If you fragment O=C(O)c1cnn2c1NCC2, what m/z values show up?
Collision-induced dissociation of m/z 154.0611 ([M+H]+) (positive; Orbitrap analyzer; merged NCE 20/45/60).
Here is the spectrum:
- dominant [30-100%]: 154.0610 [C6H8N3O2+]
- intermediate [5-30%]: 53.0384, 94.0398 [C4H4N3+], 110.0711 [C5H8N3+], 136.0505 [C6H6N3O+]
- minor [0-5%]: 42.0337 [C2H4N+], 54.0336, 67.0176, 67.0288 [C3H3N2+], 80.0493, 81.0445 [C4H5N2+], 109.0395 [C5H5N2O+]
